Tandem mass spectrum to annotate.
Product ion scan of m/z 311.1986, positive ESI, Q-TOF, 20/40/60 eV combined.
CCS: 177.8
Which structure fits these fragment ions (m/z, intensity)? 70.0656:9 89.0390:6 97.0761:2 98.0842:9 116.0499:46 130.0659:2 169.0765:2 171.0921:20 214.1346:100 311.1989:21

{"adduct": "[M+H]+", "neutral_mass": "310.1906", "precursor_ion": "C17H23N6+", "fragments": "214.1346 C13H16N3+; 171.0921 C11H11N2+; 116.0499 C8H6N+; 98.0842 C5H10N2+; 89.0390 C7H5+; 70.0656 C4H8N+", "formula": "C17H22N6", "rdbe": "10", "smiles": "Cc1nnc(CN2CCN(Cc3ccc(C#N)cc3)CC2)n1C"}
